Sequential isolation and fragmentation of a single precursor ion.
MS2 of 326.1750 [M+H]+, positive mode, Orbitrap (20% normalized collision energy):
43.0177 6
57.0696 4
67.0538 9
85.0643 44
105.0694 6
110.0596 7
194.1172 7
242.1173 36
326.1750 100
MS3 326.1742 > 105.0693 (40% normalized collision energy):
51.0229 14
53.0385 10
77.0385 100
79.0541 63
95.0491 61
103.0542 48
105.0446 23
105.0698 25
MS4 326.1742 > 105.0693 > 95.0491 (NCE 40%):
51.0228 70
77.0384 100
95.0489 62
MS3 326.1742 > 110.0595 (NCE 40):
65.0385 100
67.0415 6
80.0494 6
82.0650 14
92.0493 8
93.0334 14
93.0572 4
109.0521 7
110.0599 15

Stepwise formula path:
C20H24NO3+ -(C12H15NO3)-> C8H9+
C20H24NO3+ -(C14H16O2)-> C6H8NO+
Question: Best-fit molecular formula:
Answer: C20H23NO3
Question: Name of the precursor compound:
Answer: N-[4-(oxolan-2-ylmethoxy)phenyl]-3-phenylpropanamide
Question: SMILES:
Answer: O=C(CCc1ccccc1)Nc1ccc(OCC2CCCO2)cc1
